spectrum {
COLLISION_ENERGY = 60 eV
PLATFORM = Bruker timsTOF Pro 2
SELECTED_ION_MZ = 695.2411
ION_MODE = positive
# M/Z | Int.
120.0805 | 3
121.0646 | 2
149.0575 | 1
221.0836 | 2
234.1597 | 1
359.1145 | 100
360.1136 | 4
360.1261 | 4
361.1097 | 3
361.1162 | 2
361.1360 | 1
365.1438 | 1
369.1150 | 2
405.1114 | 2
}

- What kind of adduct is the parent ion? [2M+Na]+
- Exact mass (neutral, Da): 336.1256
- From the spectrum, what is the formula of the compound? C15H20N4O3S
- Candidate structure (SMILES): CCc1ncsc1C(=O)N1CCOCC1c1nnc(C(C)C)o1
